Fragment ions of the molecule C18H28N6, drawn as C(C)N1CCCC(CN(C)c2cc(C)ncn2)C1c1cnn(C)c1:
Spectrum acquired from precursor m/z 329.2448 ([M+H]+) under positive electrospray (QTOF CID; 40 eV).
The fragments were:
mz[72.081] = 12 <C4H10N+> / mz[93.045] = 3 <C5H5N2+> / mz[95.061] = 29 <C5H7N2+> / mz[135.093] = 8 <C8H11N2+> / mz[136.088] = 100 <C7H10N3+>
mz[138.103] = 4 <C7H12N3+> / mz[206.166] = 24 <C12H20N3+>
Ion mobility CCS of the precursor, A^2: 180.2
